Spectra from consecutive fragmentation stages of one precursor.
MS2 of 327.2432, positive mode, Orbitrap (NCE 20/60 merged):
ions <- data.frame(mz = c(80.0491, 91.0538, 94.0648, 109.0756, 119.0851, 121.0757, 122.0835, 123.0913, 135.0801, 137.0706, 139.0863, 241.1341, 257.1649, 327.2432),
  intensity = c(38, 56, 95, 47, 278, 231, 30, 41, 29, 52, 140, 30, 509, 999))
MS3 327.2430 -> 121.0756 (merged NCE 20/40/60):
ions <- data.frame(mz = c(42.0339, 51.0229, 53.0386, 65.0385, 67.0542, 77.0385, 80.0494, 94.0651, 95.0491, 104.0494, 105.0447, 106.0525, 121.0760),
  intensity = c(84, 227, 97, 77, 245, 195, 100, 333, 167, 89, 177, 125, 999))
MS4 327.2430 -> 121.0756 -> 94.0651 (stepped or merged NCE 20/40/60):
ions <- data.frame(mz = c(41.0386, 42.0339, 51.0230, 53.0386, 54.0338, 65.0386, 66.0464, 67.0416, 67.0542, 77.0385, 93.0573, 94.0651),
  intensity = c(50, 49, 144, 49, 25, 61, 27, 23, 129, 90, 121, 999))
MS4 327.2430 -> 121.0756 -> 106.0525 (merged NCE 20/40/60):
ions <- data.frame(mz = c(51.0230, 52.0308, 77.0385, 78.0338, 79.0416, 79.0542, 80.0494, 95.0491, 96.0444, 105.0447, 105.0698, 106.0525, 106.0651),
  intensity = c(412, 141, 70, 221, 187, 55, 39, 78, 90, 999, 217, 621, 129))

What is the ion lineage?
C21H31N2O+ -(C14H22O)-> C7H9N2+ -(CHN)-> C6H8N+
C21H31N2O+ -(C14H22O)-> C7H9N2+ -(CH3)-> C6H6N2+
ADDUCT	[M+H]+
FORMULA	C21H30N2O
CLASS	Organooxygen compounds / Ethers
SMILES	CCC(CC)Nc1cc(C)nc(Oc2c(C)cc(C)cc2C)c1C
